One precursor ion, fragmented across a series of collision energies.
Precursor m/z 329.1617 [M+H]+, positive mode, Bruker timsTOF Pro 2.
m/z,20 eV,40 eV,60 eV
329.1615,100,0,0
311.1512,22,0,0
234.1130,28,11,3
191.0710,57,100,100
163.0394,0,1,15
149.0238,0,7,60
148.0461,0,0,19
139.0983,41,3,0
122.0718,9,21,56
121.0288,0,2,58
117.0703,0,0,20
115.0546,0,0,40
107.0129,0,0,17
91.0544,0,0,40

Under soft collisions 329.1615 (C17H21N4O3+) leads; under hard collisions 191.0710 (C11H11O3+) leads.
Fragments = 311.1512 C17H19N4O2+, 234.1130 C13H16NO3+, 191.0710 C11H11O3+, 163.0394 C9H7O3+, 149.0238 C8H5O3+, 139.0983 C6H11N4+, 122.0718 C6H8N3+, 121.0288 C7H5O2+
Formula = C17H20N4O3
Smiles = CC1(C)Cc2ccc(C(=O)NCCNc3ncccn3)c(O)c2O1
